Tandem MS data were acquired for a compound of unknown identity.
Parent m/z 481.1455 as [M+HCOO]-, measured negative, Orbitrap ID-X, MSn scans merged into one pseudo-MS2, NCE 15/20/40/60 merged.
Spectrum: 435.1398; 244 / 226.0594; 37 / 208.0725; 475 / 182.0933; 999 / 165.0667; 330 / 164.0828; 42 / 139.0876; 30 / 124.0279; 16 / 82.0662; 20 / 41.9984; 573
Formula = C19H19F3N6O3
Smiles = O=C(NCC1CCCC12NC(=O)NC2=O)Nc1ccn(-c2cccc(C(F)(F)F)c2)n1
